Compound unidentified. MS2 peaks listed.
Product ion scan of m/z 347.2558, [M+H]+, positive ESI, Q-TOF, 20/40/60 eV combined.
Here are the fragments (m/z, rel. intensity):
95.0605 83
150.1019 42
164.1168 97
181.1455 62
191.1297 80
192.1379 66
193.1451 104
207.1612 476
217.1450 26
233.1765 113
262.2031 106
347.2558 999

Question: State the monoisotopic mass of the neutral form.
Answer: 346.2481
Question: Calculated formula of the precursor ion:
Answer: C18H31N6O+
Question: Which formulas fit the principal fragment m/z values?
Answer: 262.2031 C14H24N5+, 233.1765 C13H21N4+, 207.1612 C11H19N4+, 193.1451 C10H17N4+, 164.1168 C9H14N3+
Question: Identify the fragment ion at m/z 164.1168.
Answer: C9H14N3+
Question: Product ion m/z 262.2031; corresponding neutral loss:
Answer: C4H7NO
Question: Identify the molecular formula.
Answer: C18H30N6O
Question: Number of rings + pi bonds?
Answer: 7
Question: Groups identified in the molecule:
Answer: amide; tertiary amine; aniline nitrogen; piperazine; pyrimidine
Question: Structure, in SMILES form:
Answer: C=CCNC(=O)CN1CCN(c2cc(C(C)C)nc(N(C)C)n2)CC1
